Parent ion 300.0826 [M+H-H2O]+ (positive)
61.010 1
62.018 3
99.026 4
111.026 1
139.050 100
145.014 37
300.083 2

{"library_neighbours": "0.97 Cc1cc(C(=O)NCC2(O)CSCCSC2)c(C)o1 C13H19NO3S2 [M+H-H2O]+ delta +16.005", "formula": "C12H19N3O3S2", "precursor_ion": "C12H18N3O2S2+", "fragments": "145.014 C6H9S2+; 139.050 C6H7N2O2+; 99.026 C5H7S+; 62.018 C2H6S+", "groups": "amide, alcohol, methoxy, thioether, pyrazole", "smiles": "COc1nn(C)cc1C(=O)NCC1(O)CSCCSC1", "instrument": "Orbitrap ID-X", "collision_energy": "NCE 30%"}
